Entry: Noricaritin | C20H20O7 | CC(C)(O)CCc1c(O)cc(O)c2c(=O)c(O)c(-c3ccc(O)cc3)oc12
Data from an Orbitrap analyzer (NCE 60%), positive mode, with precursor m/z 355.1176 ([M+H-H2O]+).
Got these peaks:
[55.0177,22] C3H3O+
[107.0126,44]
[121.0282,246]
[173.0598,188]
[183.0289,21]
[197.0601,25]
[201.0547,43]
[229.0500,282] C13H9O4+
[253.0490,23] C15H9O4+
[299.0558,1000] C16H11O6+
